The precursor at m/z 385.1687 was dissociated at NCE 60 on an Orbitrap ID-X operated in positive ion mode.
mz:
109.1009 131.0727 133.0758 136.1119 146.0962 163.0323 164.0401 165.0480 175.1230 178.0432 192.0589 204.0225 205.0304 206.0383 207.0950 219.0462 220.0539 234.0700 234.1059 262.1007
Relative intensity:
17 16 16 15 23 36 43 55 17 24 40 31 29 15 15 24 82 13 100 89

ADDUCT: [M+H]+
FORMULA: C20H24N4O2S
SMILES: COc1ccccc1NC(=O)CSc1nnc2c(n1)C1(C)CCC2C1(C)C
